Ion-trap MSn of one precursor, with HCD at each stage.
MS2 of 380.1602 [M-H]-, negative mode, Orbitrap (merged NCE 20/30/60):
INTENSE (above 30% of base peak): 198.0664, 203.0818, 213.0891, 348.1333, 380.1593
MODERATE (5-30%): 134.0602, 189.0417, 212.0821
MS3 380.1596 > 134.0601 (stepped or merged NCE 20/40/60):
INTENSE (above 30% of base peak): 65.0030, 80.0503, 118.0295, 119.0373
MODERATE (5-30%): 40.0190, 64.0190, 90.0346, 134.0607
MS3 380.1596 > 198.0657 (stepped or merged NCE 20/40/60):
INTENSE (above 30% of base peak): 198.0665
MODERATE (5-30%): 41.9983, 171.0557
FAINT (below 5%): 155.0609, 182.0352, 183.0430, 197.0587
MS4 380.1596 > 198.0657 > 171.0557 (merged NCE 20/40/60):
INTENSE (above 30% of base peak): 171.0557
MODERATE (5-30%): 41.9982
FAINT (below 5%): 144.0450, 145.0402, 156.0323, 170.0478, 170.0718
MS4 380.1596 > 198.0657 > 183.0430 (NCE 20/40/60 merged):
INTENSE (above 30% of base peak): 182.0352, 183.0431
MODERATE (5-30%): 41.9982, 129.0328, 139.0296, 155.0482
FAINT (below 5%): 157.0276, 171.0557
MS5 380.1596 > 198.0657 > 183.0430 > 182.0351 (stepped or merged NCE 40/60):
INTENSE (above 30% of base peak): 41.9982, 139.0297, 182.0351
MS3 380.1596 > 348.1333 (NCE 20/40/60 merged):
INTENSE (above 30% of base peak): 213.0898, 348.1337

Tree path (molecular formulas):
C21H22N3O4- -(C13H14N2O3)-> C8H8NO-
C21H22N3O4- -(C10H14O3)-> C11H8N3O- -(CHN)-> C10H7N2O-
C21H22N3O4- -(C10H14O3)-> C11H8N3O- -(CH3)-> C10H5N3O- -(H)-> C10H4N3O-
C21H22N3O4- -(CH4O)-> C20H18N3O3-
FORMULA	C21H23N3O4
SMILES	COC(=O)C(Cc1ccccc1)NC(=O)c1cc(C(C)C)nc2onc(C)c12
NAME	EiM08-20111
